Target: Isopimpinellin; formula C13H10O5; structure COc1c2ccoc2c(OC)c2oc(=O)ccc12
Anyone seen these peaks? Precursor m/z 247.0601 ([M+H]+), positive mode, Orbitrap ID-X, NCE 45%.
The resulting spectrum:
30-100%	217.014
5-30%	189.019, 232.037
0-5%	161.024
